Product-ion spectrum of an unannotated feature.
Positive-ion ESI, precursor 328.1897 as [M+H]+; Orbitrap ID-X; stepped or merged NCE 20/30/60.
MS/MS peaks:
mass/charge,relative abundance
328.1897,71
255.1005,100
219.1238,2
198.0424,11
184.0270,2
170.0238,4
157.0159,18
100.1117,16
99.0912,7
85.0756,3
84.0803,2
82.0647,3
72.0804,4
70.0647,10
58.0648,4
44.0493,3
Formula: C15H26ClN5O
Smiles: Clc1c(N2CCN(C)CC2)cnn(CCN(CC)CC)c1=O
